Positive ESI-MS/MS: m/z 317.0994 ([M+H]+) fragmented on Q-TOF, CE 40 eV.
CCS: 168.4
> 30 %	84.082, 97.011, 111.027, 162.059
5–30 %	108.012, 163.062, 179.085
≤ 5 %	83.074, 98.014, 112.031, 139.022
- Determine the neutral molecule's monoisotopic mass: 316.0915
- Parent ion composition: C13H21N2O3S2+
- What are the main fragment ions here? 162.059 C6H12NO2S+; 111.027 C6H7S+; 97.011 C5H5S+
- Assignment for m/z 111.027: C6H7S+
- Neutral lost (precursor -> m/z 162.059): C7H9NOS
- What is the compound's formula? C13H20N2O3S2
- Equivalents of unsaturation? 5
- Functional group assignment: amide, sulfonamide, pyrrolidine, thiophene
- Structure, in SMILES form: CS(=O)(=O)N1CCCC1CNC(=O)CCc1ccsc1
